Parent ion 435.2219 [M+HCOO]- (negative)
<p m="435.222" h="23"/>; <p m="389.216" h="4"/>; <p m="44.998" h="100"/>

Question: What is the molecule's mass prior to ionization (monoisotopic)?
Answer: 390.2254
Question: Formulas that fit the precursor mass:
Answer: C13H30ClF3N8 (+0.7 ppm), C11H26F4N10O (+2.5 ppm), C19H34O8 (-4.3 ppm); 28 CHNOPSFCl formulas within 5 ppm
Question: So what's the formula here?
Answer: C19H34O8
Question: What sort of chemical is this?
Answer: Lipids and lipid-like molecules > Fatty Acyls > Fatty acyl glycosides
Question: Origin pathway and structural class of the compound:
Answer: Terpenoids; Apocarotenoids; Megastigmanes
Question: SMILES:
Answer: CC(C=CC1(O)C(C)CC(O)CC1(C)C)OC1OC(CO)C(O)C(O)C1O
Question: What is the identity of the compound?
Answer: (3S,5R,6S,7E,9x)-7-Megastigmene-3,6,9-triol 9-glucoside
Question: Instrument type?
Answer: Orbitrap ID-X
Question: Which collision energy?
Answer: NCE 15
